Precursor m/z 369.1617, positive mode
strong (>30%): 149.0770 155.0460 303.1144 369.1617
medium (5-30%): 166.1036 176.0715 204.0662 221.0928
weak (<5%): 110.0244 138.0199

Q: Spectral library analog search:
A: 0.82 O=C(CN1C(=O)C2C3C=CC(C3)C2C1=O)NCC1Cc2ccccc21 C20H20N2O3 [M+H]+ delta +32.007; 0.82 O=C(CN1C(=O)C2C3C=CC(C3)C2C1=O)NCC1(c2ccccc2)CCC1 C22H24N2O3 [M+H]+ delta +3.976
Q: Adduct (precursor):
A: [M+H]+
Q: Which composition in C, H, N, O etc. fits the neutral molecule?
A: C21H21FN2O3
Q: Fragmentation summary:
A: 303.1144 C16H16FN2O3+; 221.0928 C11H13N2O3+; 204.0662 C11H10NO3+; 155.0460 C6H7N2O3+; 149.0770 C10H10F+
Q: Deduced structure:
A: C1CC1(CNC(=O)CN1C(=O)C2C3C=CC(C3)C2C1=O)c1ccccc1F
Q: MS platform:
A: Bruker timsTOF Pro 2
Q: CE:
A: 20 eV
Q: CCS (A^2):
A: 185.1
